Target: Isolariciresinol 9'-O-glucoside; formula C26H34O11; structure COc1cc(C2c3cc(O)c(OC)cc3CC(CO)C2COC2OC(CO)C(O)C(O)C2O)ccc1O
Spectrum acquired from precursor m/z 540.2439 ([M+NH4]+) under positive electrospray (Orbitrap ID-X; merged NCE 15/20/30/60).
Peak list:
131.0856:5;
157.0648:5 = C11H9O+;
159.0805:7 = C11H11O+;
174.0678:10 = C11H10O2+;
189.0911:26 = C12H13O2+;
201.0912:10 = C13H13O2+;
219.1018:100 = C13H15O3+;
237.1124:15 = C13H17O4+
